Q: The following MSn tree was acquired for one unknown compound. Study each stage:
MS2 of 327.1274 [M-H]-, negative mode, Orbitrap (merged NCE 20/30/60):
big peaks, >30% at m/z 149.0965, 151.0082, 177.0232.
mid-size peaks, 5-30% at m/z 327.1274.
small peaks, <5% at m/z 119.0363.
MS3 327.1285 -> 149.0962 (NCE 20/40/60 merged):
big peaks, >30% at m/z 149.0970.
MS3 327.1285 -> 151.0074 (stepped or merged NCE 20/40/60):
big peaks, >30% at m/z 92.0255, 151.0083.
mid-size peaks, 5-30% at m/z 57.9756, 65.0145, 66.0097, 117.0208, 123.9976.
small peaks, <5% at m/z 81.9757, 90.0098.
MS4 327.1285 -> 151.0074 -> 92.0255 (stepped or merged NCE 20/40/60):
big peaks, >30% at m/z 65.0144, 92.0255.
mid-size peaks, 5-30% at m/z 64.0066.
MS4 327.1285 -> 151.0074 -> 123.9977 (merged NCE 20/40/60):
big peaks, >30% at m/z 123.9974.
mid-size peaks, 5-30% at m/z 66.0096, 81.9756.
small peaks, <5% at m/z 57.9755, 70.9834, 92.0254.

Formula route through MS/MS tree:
C17H19N4OS- -(C7H6N4S)-> C10H13O-
C17H19N4OS- -(C12H16O)-> C5H3N4S- -(CHNS)-> C4H2N3-
C17H19N4OS- -(C12H16O)-> C5H3N4S- -(CHN)-> C4H2N3S-
formula: C17H20N4OS
smiles: Cc1ccc(C(C)C)c(OCCSc2ncnc3nc[nH]c23)c1
